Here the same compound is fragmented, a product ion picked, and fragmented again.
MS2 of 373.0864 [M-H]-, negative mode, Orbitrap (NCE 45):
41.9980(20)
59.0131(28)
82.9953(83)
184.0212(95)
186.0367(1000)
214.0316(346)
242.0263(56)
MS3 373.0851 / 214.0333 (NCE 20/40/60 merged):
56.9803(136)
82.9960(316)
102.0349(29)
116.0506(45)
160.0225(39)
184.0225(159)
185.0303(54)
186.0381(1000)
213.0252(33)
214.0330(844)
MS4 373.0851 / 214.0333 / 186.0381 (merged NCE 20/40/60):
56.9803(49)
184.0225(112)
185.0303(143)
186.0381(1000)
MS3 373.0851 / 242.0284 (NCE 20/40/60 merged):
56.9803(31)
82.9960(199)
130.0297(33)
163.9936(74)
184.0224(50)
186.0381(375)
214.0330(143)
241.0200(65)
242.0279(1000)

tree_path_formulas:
C18H17N2O5S-, minus C6H9NO4 gives C12H8NOS-, minus CO gives C11H8NS-
C18H17N2O5S-, minus C5H9NO3 gives C13H8NO2S-
Predicted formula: C18H18N2O5S. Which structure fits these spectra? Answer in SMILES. C1(=O)C(O)=C(C(=O)c2cccs2)C(c2ccccn2)N1CCOCCO.
